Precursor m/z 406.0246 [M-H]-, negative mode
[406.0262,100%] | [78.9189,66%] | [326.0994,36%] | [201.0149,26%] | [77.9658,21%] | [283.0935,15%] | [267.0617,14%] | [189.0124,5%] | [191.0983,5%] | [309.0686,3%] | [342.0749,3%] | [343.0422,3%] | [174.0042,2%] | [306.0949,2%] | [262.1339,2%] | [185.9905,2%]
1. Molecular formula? C14H19BrFN3O3S
2. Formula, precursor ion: C14H18BrFN3O3S-
3. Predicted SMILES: NC(=O)CCC1CCCN(c2c(F)cc(S(N)(=O)=O)cc2Br)C1
4. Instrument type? Bruker timsTOF Pro 2
5. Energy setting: 40 eV
6. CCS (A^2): 177.7
